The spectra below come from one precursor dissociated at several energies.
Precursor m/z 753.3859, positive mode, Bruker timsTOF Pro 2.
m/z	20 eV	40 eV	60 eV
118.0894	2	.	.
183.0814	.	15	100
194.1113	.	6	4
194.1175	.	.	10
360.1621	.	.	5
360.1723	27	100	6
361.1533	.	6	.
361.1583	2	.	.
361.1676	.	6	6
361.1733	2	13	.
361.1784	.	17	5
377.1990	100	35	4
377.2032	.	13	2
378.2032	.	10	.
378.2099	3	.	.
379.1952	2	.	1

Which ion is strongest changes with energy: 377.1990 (C22H25N4O2+) at the low end, 183.0814 (C13H11O+) at the high end.
1. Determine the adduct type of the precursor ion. [2M+H]+
2. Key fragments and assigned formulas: 377.1990 C22H25N4O2+; 360.1723 C22H22N3O2+; 183.0814 C13H11O+
3. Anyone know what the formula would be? C22H24N4O2
4. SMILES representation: O(c1ccccc1)c1cccc(CNC2CCC(=O)NC2c2cnn(C)c2)c1
5. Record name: (5R,6S)-6-(1-methyl-1H-pyrazol-4-yl)-5-{[(3-phenoxyphenyl)methyl]amino}piperidin-2-one
